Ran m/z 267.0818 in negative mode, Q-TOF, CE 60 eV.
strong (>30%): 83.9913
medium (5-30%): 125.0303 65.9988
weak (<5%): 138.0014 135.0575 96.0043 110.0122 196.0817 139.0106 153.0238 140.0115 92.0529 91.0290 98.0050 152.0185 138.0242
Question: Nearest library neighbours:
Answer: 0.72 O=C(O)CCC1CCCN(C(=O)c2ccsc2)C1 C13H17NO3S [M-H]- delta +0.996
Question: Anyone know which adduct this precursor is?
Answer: [M-H]-
Question: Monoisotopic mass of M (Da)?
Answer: 268.0882
Question: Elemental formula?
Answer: C12H16N2O3S
Question: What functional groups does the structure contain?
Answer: carboxylic acid; amide; pyrrolidine; thiazole
Question: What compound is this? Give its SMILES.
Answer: O=C(O)C1(CCC)CCCN1C(=O)c1cncs1
